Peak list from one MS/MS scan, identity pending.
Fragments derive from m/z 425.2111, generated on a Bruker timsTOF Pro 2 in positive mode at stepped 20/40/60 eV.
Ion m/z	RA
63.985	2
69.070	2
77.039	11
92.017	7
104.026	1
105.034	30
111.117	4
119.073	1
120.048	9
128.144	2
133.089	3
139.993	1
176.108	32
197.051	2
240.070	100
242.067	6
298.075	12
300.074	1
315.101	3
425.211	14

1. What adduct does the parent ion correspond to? [M+H]+
2. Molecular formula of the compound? C21H32N2O5S
3. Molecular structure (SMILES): O=C(OCC(=O)NC1CCCC(C)C1C)c1ccc(S(=O)(=O)N(CC)CC)cc1
4. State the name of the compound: [(2,3-dimethylcyclohexyl)carbamoyl]methyl 4-(diethylsulfamoyl)benzoate
